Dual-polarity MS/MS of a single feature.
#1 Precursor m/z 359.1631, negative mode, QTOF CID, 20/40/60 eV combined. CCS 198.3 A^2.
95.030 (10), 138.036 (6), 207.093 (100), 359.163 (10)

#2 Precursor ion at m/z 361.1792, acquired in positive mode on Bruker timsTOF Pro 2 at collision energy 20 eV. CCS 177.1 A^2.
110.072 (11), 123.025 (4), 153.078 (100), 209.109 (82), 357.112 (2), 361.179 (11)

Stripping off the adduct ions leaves 360.1704 from 359.1631 as [M-H]-; 360.1719 from 361.1792 as [M+H]+.
Top-ranked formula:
C17H21FN6O2
Which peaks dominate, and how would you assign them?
from the [M+H]+ precursor, 209.109 C11H14FN2O+; 123.025 C7H4FO+; 110.072 C5H8N3+
Translate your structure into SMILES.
CC(NC(=O)N1CCN(C(=O)c2ccc(F)cc2)CC1)c1ncnn1C
